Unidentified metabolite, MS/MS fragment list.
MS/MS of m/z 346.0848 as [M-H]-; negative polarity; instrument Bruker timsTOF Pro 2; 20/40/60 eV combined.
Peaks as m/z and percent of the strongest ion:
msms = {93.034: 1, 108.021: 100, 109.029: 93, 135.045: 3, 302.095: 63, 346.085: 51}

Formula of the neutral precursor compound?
C18H18ClNO4
Q: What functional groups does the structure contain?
carboxylic acid, tertiary amine, benzene ring, aryl chloride
Enter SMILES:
CN(Cc1c(Cl)cccc1C(=O)O)CC1COc2ccccc2O1
What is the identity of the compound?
3-chloro-2-({[(2,3-dihydro-1,4-benzodioxin-2-yl)methyl](methyl)amino}methyl)benzoic acid
